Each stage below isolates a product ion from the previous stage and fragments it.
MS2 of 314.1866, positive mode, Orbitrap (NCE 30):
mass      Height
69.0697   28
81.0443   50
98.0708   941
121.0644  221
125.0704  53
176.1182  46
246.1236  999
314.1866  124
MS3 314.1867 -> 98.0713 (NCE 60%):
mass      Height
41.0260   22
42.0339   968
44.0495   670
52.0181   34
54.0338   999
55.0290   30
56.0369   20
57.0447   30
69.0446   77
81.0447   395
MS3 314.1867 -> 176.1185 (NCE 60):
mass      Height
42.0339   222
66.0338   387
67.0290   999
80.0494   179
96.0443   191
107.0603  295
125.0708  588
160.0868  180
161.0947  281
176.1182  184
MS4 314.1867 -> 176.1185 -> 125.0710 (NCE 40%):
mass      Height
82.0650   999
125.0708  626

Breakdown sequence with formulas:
C18H24N3O2+ -(C14H16O2)-> C4H8N3+
C18H24N3O2+ -(C8H10O2)-> C10H14N3+
ADDUCT: [M+H]+
FORMULA: C18H23N3O2
SMILES: C1CCCC1n1ncc(NC(=O)Cc2cccc(OC)c2)c1C
